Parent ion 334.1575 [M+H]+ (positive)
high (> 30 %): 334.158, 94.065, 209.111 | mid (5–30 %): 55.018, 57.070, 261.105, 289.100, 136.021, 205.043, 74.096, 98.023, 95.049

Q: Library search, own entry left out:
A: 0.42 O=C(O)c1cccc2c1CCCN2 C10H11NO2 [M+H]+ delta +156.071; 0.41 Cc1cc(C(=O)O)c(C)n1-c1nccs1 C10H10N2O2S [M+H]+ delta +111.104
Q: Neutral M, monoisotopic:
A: 333.1511
Q: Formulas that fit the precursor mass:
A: C17H23N3O2S (-2.6 ppm), C8H22F2N7O3P (+3.7 ppm), C17H20FN3O3 (+4.1 ppm); 26 CHNOPSFCl formulas within 5 ppm
Q: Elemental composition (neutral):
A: C17H23N3O2S
Q: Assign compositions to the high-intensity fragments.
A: 261.105 C14H17N2OS+, 209.111 C11H17N2S+, 94.065 C6H8N+, 57.070 C4H9+, 55.018 C3H3O+
Q: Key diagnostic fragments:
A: 57.070 = butyl cation
Q: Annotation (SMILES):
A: CCCCN1C(=O)C(CC(=O)NCC)SC1=Nc1ccccc1
Q: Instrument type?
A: Orbitrap ID-X, MSn scans merged into one pseudo-MS2
Q: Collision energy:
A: stepped or merged NCE 20/30/40/60
